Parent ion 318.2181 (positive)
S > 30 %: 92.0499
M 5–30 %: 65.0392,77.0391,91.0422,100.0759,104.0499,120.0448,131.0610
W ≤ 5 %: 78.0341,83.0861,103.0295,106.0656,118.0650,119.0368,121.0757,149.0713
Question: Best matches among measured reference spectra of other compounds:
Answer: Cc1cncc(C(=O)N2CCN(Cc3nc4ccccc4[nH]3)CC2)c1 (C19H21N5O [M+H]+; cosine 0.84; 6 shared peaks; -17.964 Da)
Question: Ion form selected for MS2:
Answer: [M+H]+
Question: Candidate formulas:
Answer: C18H27N3O2 (+1.6 ppm), C13H27F4N3O (+5.7 ppm), C13H25F2N7 (-9.9 ppm); 12 CHNOPSFCl formulas within 10 ppm
Question: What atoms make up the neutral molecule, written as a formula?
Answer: C18H27N3O2
Question: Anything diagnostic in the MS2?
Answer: 100.0759 = methylene-morpholinium
Question: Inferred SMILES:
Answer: CC(C)(CNC(=O)c1ccc(CN2CCOCC2)cn1)C1CC1
Question: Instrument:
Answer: Bruker timsTOF Pro 2
Question: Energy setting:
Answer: 60 eV
Question: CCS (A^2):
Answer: 194.2
